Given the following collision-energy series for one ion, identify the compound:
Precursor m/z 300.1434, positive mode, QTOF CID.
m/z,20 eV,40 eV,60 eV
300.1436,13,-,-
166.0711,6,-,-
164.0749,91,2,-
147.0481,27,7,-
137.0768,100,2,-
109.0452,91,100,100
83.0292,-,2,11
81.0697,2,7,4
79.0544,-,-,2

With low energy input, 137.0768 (C9H10F+) is the prominent product ion; with high energy input, 109.0452 (C7H6F+) is.
1. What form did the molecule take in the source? [M+H]+
2. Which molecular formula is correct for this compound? C15H22FNO2S
3. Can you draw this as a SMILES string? C1CC(CNC(CC)c2ccccc2F)CCS1(=O)=O
